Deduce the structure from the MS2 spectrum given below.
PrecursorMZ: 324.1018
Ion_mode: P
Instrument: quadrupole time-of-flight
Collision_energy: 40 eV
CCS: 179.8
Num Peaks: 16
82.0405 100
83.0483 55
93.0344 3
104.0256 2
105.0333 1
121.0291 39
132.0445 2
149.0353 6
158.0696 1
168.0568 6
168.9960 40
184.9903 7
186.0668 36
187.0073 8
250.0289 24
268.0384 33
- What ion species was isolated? [M+H]+
- Uncharged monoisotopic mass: 323.0940
- What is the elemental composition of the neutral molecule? C14H17N3O4S
- What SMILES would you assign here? N(c1cnn(C(C)(C)C)c1)S(=O)(=O)c1ccc(C(=O)O)cc1
- What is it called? 4-[(1-tert-butyl-1H-pyrazol-4-yl)sulfamoyl]benzoic acid
